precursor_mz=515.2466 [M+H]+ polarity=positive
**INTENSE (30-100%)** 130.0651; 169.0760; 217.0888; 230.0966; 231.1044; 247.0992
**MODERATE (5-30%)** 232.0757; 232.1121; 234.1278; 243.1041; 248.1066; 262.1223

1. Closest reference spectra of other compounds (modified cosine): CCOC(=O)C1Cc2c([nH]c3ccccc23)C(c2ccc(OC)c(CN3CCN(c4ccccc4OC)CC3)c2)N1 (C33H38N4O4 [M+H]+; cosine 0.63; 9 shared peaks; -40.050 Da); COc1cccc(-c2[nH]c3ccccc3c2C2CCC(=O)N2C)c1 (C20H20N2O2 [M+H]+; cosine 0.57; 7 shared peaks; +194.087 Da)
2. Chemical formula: C30H31FN4O3
3. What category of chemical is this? Alkaloids and derivatives / Harmala alkaloids
4. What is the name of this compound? trans-Ned 19
5. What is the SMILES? COc1ccc(C2NC(C(=O)O)Cc3c2[nH]c2ccccc32)cc1CN1CCN(c2ccccc2F)CC1
6. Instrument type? Orbitrap ID-X
7. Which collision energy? 60% (normalized)
